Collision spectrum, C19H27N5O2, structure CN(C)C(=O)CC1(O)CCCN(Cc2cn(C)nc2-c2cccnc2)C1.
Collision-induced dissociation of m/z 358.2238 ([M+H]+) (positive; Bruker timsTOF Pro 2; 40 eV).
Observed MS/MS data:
# below 5%
155.0608,157.0644
# 5-30%
105.0450,131.0609,143.0610,145.0768
# above 30% of base peak
172.0877
CCS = 183.1
